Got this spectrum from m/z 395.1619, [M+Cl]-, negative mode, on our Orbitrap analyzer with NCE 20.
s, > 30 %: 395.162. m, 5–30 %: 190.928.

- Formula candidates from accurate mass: C16H29ClN4O3 (-0.9 ppm), C15H21FN10 (-2.7 ppm), C9H29ClN10OS (-2.8 ppm), C21H28O5 (-3.3 ppm), C13H30ClFN4O4 (-4.1 ppm); 26 CHNOPSFCl formulas within 5 ppm
- What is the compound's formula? C21H28O5
